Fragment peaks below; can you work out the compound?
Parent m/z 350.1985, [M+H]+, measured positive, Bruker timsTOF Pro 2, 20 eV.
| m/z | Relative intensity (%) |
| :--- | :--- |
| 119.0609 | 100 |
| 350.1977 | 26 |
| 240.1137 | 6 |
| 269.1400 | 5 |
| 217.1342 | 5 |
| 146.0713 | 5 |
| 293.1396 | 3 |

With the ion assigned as [M+H]+, the free molecule has mass 350.1985 - 1.0073 = 349.1912.
10 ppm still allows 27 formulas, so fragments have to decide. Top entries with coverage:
C17H24FN5O2 -0.5 ppm, 89%
C18H28N3O2P -2.0 ppm, 93%
C19H28ClN3O -2.5 ppm, 89%
C20H23N5O +2.8 ppm, 100%
Fragment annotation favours C20H23N5O, with a +2.8 ppm error and RDBE of 12.
Fragment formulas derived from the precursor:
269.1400 C15H17N4O+, loss of C5H7N
240.1137 C14H14N3O+, loss of C6H10N2
217.1342 C13H17N2O+, loss of C7H7N3
146.0713 C8H8N3+, loss of C12H16N2O
119.0609 C7H7N2+, loss of C13H17N3O
Solution: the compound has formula C20H23N5O and SMILES Cn1cc(CNCC2CC(=O)N(C3CC3)C2c2cccnc2)cc1C#N.
